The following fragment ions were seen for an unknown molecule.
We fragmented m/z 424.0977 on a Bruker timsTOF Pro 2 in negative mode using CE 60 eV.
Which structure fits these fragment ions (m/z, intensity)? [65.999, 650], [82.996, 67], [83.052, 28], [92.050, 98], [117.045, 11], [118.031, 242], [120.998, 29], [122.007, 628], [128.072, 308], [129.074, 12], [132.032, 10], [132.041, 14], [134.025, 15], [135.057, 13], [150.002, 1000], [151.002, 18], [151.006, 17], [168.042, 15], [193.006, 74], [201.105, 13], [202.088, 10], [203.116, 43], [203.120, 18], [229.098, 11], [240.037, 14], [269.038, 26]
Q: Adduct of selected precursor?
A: [M-H]-
Q: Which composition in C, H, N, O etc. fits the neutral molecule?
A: C21H19N3O5S
Q: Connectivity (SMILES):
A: O=C(Nc1ccc(C(=O)N2CCC(C(=O)O)CC2)cc1)c1ncoc1-c1cccs1
